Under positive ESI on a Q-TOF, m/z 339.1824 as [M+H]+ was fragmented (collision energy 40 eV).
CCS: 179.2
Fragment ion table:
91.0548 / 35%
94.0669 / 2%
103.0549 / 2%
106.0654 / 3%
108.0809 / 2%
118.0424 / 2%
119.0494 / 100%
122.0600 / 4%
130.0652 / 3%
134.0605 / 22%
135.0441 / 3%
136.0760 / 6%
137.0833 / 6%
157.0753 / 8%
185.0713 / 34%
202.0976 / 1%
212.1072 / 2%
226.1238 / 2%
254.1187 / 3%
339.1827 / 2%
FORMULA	C19H22N4O2
SMILES	c1nccn1Cc1cccc(C(=O)NC2CCC(=O)NC2C2CC2)c1
